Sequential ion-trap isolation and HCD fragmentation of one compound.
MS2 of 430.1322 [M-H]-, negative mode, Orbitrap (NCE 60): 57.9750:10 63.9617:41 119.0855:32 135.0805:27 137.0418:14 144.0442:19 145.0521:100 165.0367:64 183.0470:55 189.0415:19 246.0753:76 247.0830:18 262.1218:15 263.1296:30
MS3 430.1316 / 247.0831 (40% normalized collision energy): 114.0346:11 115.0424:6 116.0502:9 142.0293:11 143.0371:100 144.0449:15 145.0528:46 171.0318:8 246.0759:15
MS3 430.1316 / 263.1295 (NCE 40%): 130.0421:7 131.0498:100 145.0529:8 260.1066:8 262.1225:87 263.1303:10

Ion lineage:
C22H24NO6S-, minus C9H11O2S gives C13H13NO4-
{"formula": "C22H25NO6S", "smiles": "COCCOC(=O)c1c(C)oc2ccc(NS(=O)(=O)c3c(C)cc(C)cc3C)cc12"}
